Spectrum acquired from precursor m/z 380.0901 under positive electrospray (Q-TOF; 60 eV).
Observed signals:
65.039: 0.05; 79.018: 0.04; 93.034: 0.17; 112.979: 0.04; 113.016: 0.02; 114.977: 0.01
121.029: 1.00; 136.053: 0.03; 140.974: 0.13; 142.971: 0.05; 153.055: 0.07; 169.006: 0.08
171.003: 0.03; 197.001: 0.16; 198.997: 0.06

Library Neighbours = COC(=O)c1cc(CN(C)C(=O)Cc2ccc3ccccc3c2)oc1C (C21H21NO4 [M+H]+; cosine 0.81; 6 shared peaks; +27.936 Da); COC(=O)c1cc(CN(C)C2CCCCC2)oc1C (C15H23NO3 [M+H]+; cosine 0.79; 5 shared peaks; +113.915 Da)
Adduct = [M+H]+
Formula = C18H18ClNO6
Fragments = 197.001 C9H6ClO3+; 169.006 C8H6ClO2+; 140.974 C6H2ClO2+; 121.029 C7H5O2+; 93.034 C6H5O+
Smiles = c1(C(=O)OC)cc(CN(C)C(=O)c2cc(Cl)c3c(c2)OCCO3)oc1C
